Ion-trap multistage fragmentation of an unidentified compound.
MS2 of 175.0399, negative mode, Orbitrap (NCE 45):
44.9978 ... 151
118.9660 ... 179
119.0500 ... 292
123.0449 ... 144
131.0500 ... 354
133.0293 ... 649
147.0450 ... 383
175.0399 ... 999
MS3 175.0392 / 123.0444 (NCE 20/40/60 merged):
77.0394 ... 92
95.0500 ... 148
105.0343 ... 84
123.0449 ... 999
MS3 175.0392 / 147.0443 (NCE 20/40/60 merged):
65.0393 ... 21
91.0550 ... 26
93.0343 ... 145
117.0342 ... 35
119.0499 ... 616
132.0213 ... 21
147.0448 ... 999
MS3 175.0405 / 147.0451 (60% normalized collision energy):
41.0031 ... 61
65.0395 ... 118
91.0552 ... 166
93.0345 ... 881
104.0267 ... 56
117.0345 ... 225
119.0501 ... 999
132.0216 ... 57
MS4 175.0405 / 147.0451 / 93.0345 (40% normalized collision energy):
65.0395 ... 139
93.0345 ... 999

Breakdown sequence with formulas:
C10H7O3-, minus C3O gives C7H7O2-
C10H7O3-, minus CO gives C9H7O2-, minus C3H2O gives C6H5O-
What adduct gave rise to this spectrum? [M-H]-. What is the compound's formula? C10H8O3. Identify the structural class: Hydroxycoumarins. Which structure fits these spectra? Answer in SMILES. c1cc2c(C)cc(=O)oc2cc1O. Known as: 4-methylumbelliferone.
